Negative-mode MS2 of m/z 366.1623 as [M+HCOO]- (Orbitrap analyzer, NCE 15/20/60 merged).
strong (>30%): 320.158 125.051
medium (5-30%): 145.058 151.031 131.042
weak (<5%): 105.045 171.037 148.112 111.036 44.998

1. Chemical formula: C17H21F2N3O
2. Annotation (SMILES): CCC(C)c1ccc(NC(=O)Cn2nc(C(F)F)cc2C)cc1
